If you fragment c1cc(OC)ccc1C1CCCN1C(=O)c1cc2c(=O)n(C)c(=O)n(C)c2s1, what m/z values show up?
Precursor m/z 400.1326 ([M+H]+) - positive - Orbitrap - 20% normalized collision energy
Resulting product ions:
223.0175 (100) = C9H7N2O3S+
292.0754 (15) = C13H14N3O3S+
161.0962 (5) = C11H13O+
